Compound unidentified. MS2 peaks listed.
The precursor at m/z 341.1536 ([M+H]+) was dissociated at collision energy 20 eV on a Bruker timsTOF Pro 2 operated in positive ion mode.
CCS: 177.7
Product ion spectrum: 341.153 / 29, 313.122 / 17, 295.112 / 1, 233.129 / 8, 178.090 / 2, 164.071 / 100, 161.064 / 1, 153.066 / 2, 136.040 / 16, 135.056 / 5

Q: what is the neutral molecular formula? C16H24N2O4S. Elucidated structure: C1(NC(=O)c2ccc(C)nc2OCC)CCCCC1S(C)(=O)=O.
